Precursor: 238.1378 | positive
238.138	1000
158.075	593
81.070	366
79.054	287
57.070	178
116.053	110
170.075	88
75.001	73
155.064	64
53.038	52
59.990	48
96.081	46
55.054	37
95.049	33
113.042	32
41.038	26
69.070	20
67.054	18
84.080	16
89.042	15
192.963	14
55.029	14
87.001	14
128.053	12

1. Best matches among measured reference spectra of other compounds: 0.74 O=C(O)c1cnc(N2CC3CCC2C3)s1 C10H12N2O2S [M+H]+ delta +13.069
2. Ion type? [M+H-H2O]+
3. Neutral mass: 255.1405
4. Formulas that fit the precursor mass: C12H21N3OS (+2.2 ppm), C9H22FN3O2S (-2.3 ppm), C11H23ClFNO2 (+3.7 ppm), C10H23FNO3P (+4.4 ppm), C17H18FN (-4.9 ppm); 6 CHNOPSFCl formulas within 5 ppm
5. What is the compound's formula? C12H21N3OS
6. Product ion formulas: 170.075 C7H12N3S+; 158.075 C6H12N3S+; 81.070 C6H9+; 79.054 C6H7+; 57.070 C4H9+
7. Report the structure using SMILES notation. CC(C)(C)c1nsc(NCC2(O)CCCC2)n1
8. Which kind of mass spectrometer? Orbitrap ID-X
9. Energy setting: stepped or merged NCE 20/30/60
